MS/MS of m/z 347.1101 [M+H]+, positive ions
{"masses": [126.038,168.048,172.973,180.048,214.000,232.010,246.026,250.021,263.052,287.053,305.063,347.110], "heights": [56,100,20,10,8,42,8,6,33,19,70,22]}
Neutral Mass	346.1021
Formula	C14H22N2O4S2
Fragments	305.063 C11H17N2O4S2+, 263.052 C9H15N2O3S2+, 232.010 C8H10NO3S2+, 168.048 C8H10NOS+, 126.038 C6H8NS+
Smiles	CC(=O)NCCc1ccc(S(=O)(=O)N2CC(OC(C)C)C2)s1
Instrument	Bruker timsTOF Pro 2
Collision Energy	20 eV
Ccs	173.8
